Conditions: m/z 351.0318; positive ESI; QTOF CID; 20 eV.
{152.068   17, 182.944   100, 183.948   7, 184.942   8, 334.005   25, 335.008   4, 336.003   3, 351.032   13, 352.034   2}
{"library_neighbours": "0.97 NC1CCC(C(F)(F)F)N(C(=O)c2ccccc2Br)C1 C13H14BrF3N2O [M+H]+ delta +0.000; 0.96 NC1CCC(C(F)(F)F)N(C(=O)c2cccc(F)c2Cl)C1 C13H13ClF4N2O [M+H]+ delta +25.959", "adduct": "[M+H]+", "formula": "C13H14BrF3N2O", "rdbe": "6", "groups": "amide, primary amine, benzene ring, piperidine, trifluoromethyl, aryl bromide", "smiles": "NC1CCC(C(F)(F)F)N(C(=O)c2cccc(Br)c2)C1"}
